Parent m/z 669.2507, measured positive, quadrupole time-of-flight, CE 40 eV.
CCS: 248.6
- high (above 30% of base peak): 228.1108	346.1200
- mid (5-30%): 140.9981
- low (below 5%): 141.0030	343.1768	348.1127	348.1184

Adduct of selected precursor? [2M+Na]+. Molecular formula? C15H21N3O3S. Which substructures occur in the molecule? amide; sulfone; pyrazole. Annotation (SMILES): O=C(Nc1cc(C2CC2)nn1C1CCS(=O)(=O)C1)C1CCC1.
